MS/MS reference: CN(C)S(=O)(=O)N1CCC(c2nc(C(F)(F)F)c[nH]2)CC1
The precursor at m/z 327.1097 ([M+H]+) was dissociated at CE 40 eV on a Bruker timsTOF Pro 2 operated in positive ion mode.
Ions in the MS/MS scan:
282.052 (100, C9H11F3N3O2S+), 82.066 (60, C5H8N+), 137.033 (28, C4H4F3N2+), 218.091 (16, C9H11F3N3+), 163.049 (9, C6H6F3N2+), 189.064 (8, C8H8F3N2+), 117.027 (4), 108.012 (4, C2H6NO2S+), 262.047 (3, C9H10F2N3O2S+), 80.050 (3), 164.046 (2)
